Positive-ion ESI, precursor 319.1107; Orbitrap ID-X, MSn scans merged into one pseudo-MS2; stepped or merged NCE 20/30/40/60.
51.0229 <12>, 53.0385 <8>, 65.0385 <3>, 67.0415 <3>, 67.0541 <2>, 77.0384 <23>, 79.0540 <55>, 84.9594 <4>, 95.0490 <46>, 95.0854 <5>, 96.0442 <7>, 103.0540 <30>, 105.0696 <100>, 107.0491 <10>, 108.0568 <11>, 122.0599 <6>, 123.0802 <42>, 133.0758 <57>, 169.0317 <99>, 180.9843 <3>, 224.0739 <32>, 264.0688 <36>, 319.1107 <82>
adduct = [M+H]+
candidate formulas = C16H18N2O3S (-1.2 ppm), C9H12F6N6 (+2.1 ppm), C11H21F2O6P (-3.0 ppm), C9H24ClN4O2PS (-3.7 ppm); 35 CHNOPSFCl formulas within 5 ppm
formula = C16H18N2O3S
smiles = Cc1ccc(S(=O)(=O)N2CC(Oc3cccnc3)C2)cc1C
